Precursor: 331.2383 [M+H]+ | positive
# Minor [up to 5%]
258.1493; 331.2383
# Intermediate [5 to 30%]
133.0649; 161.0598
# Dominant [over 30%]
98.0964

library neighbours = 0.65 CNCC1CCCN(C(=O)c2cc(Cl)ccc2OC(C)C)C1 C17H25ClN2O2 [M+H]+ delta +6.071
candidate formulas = C20H30N2O2 (+0.9 ppm), C13H30N8S (-1.2 ppm), C10H28F2N8O2 (+2.1 ppm), C15H31ClN6 (+3.5 ppm), C15H30F4N2O (+4.8 ppm); 8 CHNOPSFCl formulas within 5 ppm
formula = C20H30N2O2
fragments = 258.1493 C16H20NO2+; 161.0598 C10H9O2+; 133.0649 C9H9O+; 98.0964 C6H12N+
neutral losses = C4H11N (diethylamine) to 258.1493
rdbe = 7
smiles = CCN(CC)CC1CCN(C(=O)C2CC2c2cccc(O)c2)CC1
name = rac-3-[(1R,2R)-2-{4-[(diethylamino)methyl]piperidine-1-carbonyl}cyclopropyl]phenol
instrument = Orbitrap ID-X
collision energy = NCE 30%
